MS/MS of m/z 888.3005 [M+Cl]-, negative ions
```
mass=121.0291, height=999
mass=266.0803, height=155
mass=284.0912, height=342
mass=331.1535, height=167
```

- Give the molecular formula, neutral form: C47H51NO14
- Which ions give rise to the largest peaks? 121.0291 C7H5O2-
- So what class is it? Diterpenoids
- Anyone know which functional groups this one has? ester; amide; ketone; alcohol; benzene ring
- Candidate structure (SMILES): CC(=O)OC1C(=O)C2(C)C(O)CC3OCC3(OC(C)=O)C2C(OC(=O)c2ccccc2)C2(O)CC(OC(=O)C(O)C(NC(=O)c3ccccc3)c3ccccc3)C(C)=C1C2(C)C
- Which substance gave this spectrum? 7-Epitaxol
- Typical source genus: Taxus
- Instrument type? Orbitrap ID-X
- CE: NCE 30%
